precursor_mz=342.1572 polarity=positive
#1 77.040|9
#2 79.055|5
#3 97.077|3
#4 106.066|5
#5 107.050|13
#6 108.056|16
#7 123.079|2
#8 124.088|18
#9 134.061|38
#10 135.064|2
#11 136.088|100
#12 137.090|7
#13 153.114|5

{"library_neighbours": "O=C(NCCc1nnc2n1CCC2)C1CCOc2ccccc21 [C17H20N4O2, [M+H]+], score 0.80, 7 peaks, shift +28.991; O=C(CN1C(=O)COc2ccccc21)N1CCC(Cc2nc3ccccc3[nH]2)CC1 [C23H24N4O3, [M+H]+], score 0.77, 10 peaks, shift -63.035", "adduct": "[M+H]+", "candidate_formulas": "C17H19N5O3 (+3.3 ppm), C17H19F4N3 (-4.7 ppm), C13H23F3N3O2P (+5.6 ppm), C22H19N3O (-8.5 ppm), C7H20ClF4N9 (+9.6 ppm); 43 CHNOPSFCl formulas within 10 ppm", "formula": "C17H19N5O3", "fragments": "153.114 C7H13N4+, 136.088 C7H10N3+, 134.061 C8H8NO+, 124.088 C6H10N3+, 108.056 C5H6N3+, 107.050 C7H7O+, 79.055 C6H7+, 77.040 C6H5+", "smiles": "O=C(CN1C(=O)COc2ccccc21)NCCc1nnc2n1CCC2", "instrument": "Bruker timsTOF Pro 2", "collision_energy": "60 eV", "ccs": "176.7"}
